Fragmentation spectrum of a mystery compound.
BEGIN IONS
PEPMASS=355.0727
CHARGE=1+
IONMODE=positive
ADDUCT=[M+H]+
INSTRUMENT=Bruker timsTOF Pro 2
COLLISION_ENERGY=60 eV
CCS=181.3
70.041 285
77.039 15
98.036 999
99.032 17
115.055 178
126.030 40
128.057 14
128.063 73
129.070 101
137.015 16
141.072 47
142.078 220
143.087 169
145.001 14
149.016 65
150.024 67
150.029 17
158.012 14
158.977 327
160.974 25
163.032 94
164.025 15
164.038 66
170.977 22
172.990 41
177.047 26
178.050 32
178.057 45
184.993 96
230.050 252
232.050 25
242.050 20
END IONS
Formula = C15H16Cl2N4O2
Smiles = O=C(Cn1cn[nH]c1=O)N1CCC(c2c(Cl)cccc2Cl)CC1
